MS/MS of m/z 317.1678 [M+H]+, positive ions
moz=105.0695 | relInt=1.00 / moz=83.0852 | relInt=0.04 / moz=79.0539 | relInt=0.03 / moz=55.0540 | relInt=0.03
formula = C18H24N2OS
precursor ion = C18H25N2OS+
fragments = 105.0695 C8H9+; 83.0852 C6H11+; 55.0540 C4H7+
groups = amide; thioether; benzene ring
smiles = Cc1ccccc1CSC1=NCCN1C(=O)C1CCCCC1
instrument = Orbitrap ID-X
collision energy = NCE 60
